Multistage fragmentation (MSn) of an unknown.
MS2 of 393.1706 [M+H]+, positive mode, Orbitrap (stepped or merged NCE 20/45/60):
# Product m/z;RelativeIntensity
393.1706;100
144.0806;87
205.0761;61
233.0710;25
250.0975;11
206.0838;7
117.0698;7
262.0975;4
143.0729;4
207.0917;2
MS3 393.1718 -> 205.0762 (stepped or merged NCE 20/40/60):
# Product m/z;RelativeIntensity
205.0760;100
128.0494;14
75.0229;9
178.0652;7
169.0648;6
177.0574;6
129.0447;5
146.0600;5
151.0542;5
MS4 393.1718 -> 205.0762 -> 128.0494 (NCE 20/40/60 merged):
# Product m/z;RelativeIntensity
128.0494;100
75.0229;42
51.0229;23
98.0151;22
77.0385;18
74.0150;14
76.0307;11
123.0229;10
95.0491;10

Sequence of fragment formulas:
C25H21N4O+ -(C11H12N2O)-> C14H9N2+ -(C5H3N)-> C9H6N+
- So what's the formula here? C25H20N4O
- State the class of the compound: Organoheterocyclic compounds > Quinolines and derivatives > Quinoline carboxamides
- 2D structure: c1ncccc1-c1cc(C(=O)NCCc2c[nH]c3ccccc23)c2ccccc2n1
